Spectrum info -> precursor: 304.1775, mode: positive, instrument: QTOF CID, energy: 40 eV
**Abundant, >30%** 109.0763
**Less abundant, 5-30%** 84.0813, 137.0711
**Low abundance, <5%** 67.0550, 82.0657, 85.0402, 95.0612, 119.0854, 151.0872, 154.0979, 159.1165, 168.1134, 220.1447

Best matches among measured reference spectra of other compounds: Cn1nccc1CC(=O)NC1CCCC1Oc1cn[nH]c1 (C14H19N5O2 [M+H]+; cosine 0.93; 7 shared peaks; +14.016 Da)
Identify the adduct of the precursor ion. [M+H]+
Candidate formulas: C15H21N5O2 (+2.3 ppm), C9H23F2N5O4 (-5.2 ppm), C14H25NO6 (+6.7 ppm), C12H25N5O2S (-8.8 ppm); 14 CHNOPSFCl formulas within 10 ppm
Which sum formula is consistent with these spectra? C15H21N5O2
Precursor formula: C15H22N5O2+
Annotated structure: Cc1c(CC(=O)NC2CCCC2Oc2cn[nH]c2)cnn1C
